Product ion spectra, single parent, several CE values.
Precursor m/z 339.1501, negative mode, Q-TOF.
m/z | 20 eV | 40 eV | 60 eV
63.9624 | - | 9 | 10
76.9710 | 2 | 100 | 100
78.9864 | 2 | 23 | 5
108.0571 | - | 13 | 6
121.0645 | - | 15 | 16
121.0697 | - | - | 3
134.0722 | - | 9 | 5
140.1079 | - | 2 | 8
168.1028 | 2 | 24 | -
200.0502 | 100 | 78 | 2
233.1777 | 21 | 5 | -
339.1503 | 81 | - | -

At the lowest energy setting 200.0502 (C7H10N3O2S-) is the base peak; at the highest, 76.9710 (CHO2S-) is.
ADDUCT: [M-H]-
FRAGMENTS: 200.0502 C7H10N3O2S-; 121.0645 C8H9O-; 108.0571 C5H6N3-; 78.9864 CH3O2S-; 76.9710 CHO2S-
FORMULA: C15H24N4O3S
SMILES: O=S(=O)(CC(=O)NC1CCCCC1C)c1nnc(C2CC2)n1C
